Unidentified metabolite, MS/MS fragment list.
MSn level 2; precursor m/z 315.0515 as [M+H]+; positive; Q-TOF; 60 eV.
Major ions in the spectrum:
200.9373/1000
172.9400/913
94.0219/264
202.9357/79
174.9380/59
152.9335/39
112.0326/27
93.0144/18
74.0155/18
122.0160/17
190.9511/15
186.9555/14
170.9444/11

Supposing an [M+H]+ ion, M works out to 315.0515 - 1.0073 = 314.0442 Da.
Elemental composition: C13H16BrFN2O, +3.9 ppm, RDBE 6.
Product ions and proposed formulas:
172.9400 C6H3BrF+, loss of C7H14N2O
152.9335 C6H2Br+, loss of C7H15FN2O
94.0219 C6H3F+, loss of C7H14BrN2O
Fragment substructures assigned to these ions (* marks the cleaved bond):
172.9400 *c1cc(Br)ccc1F
152.9335 *c1ccc(Br)cc1*
94.0219 *c1ccc(F)c(*)c1
The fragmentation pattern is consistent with O=C(c1cc(Br)ccc1F)N1CCCC(NC)C1, formula C13H16BrFN2O.
